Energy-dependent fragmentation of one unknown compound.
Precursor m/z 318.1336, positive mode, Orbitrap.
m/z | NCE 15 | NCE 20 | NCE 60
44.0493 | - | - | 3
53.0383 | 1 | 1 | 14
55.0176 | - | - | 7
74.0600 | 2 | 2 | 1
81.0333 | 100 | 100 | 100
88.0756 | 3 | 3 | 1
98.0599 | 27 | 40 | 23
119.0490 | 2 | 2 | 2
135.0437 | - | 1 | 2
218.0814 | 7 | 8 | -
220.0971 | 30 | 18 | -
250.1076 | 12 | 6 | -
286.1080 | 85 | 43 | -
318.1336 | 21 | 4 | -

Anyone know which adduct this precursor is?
[M+H]+
Give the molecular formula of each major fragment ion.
286.1080 C16H16NO4+, 250.1076 C13H16NO4+, 220.0971 C12H14NO3+, 98.0599 C5H8NO+, 81.0333 C5H5O+, 53.0383 C4H5+
Proposed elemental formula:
C17H19NO5
Elucidated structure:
COCCN(Cc1ccoc1)C(=O)C1COc2ccccc2O1
